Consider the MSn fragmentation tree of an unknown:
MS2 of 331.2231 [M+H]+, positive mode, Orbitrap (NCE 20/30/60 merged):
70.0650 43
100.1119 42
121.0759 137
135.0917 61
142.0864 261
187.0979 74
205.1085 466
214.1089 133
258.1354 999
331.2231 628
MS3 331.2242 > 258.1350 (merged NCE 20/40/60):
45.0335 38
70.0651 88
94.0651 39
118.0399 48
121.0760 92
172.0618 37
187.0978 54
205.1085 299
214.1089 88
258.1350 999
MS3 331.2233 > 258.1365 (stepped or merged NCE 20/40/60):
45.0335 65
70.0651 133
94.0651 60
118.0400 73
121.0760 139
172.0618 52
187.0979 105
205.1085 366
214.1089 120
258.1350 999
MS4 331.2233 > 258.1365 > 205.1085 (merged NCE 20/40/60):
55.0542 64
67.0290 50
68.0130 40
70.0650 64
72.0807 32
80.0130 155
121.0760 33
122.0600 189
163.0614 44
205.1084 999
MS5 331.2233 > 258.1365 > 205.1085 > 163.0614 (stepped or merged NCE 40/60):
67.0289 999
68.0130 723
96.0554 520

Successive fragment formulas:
C17H27N6O+ -(C4H11N)-> C13H16N5O+ -(C3H3N)-> C10H13N4O+ -(C3H6)-> C7H7N4O+
1. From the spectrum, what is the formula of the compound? C17H26N6O
2. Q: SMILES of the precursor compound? CCN(CC)CCNC(=O)c1cc(N2CCCC2)n2nccc2n1
3. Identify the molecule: N-[2-(DIETHYLAMINO)ETHYL]-7-(PYRROLIDIN-1-YL)PYRAZOLO[1,5-A]PYRIMIDINE-5-CARBOXAMIDE
